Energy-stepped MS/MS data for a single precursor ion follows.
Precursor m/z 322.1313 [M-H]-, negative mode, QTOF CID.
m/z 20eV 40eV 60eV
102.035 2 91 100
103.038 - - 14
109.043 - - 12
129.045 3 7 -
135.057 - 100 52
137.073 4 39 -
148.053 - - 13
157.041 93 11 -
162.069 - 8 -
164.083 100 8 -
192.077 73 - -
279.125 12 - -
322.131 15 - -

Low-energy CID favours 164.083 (C8H10N3O-), whereas high-energy CID favours 102.035 (C7H4N-).
formula: C17H17N5O2
smiles: Cn1cnc2c(c1=O)CCN(C(=O)NCc1ccc(C#N)cc1)C2
